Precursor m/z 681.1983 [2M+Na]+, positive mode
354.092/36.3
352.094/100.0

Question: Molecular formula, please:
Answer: C16H16ClN5O
Question: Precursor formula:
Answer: C32H32Cl2N10NaO2+
Question: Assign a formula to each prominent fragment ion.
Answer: 352.094 C16H16ClN5NaO+
Question: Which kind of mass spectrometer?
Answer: Bruker timsTOF Pro 2
Question: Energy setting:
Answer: 40 eV
Question: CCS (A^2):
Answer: 264.1
